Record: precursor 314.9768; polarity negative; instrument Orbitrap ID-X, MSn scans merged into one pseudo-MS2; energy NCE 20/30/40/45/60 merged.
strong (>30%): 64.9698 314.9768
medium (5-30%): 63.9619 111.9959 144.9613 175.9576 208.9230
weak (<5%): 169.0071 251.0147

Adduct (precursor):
[M-H]-
Neutral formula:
C12H10Cl2N2O2S
Substructure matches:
sulfonamide, benzene ring, pyridine, aryl chloride
Which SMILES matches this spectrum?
O=S(=O)(NCc1ccncc1)c1cc(Cl)ccc1Cl
